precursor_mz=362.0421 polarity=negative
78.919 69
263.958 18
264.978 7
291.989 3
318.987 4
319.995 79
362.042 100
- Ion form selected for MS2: [M-H]-
- Formula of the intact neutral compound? C15H15BrFN5
- Structure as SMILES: Cc1nc(-c2cnc(-c3ccc(Br)cc3F)[nH]2)n(C(C)C)n1
- MS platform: Orbitrap ID-X
- Which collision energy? merged NCE 20/45/60
